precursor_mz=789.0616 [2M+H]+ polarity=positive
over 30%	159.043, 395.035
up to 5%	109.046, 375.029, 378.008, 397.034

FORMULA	C14H13F3N2O4S2
NAME	N1-{[3-(trifluoromethyl)phenyl]methyl}benzene-1,3-disulfonamide
SMILES	NS(=O)(=O)c1cccc(S(=O)(=O)NCc2cccc(C(F)(F)F)c2)c1
INSTRUMENT	Bruker timsTOF Pro 2
COLLISION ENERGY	20/40/60 eV combined
CCS	236.9
